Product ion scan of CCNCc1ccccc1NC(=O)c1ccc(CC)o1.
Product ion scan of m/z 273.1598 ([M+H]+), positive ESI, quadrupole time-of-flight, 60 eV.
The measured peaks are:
| m/z | rel. int. | ion |
|---|---|---|
| 77.0387 | 54 | C6H5+ |
| 78.0358 | 13 | C5H4N+ |
| 80.0264 | 3 | C5H4O+ |
| 102.0341 | 3 | C7H4N+ |
| 104.0498 | 42 | C7H6N+ |
| 108.0210 | 9 | C6H4O2+ |
| 115.0550 | 4 | C9H7+ |
| 123.0445 | 92 | C7H7O2+ |
| 127.0548 | 50 |  |
| 128.0499 | 8 |  |
| 130.0655 | 10 | C9H8N+ |
| 132.0448 | 100 | C8H6NO+ |
| 143.0737 | 3 | C10H9N+ |
| 144.0808 | 3 | C10H10N+ |
| 152.0504 | 3 | C11H6N+ |
| 153.0578 | 7 | C11H7N+ |
| 154.0657 | 36 | C11H8N+ |
| 167.0737 | 7 | C12H9N+ |
| 170.0606 | 4 | C11H8NO+ |
| 190.0654 | 3 |  |
